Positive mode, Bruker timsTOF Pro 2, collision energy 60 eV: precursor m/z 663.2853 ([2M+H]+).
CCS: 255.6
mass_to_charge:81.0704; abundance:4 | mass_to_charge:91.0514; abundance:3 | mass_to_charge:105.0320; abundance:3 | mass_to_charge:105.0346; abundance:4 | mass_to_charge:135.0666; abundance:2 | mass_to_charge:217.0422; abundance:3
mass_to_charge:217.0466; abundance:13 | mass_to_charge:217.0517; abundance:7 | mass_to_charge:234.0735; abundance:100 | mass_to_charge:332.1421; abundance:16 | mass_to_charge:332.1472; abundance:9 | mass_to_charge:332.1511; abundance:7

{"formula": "C16H20F3NO3", "precursor_ion": "C32H41F6N2O6+", "fragments": "332.1472 C16H21F3NO3+; 234.0735 C10H11F3NO2+; 217.0466 C10H8F3O2+; 81.0704 C6H9+", "diagnostic_ions": "105.0320 = benzoyl", "smiles": "O=C(NC1CCC(O)CC1)c1ccc(COCC(F)(F)F)cc1", "name": "N-(4-hydroxycyclohexyl)-4-[(2,2,2-trifluoroethoxy)methyl]benzamide"}
